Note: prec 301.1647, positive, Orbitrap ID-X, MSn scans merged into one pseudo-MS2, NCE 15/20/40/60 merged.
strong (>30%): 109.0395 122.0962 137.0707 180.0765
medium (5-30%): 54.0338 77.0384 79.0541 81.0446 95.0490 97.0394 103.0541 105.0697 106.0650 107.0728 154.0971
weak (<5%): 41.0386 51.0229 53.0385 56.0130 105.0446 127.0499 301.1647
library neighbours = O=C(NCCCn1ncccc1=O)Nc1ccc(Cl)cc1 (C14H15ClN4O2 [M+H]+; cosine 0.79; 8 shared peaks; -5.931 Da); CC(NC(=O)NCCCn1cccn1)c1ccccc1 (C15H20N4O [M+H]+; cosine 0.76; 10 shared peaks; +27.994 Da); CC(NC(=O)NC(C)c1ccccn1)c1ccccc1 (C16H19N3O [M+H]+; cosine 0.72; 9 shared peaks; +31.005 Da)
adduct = [M+H]+
neutral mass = 300.1586
formula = C16H20N4O2
fragments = 180.0765 C8H10N3O2+, 137.0707 C7H9N2O+, 122.0962 C8H12N+, 109.0395 C5H5N2O+, 97.0394 C4H5N2O+
smiles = Cc1ccc(NC(=O)NCCCn2ncccc2=O)c(C)c1
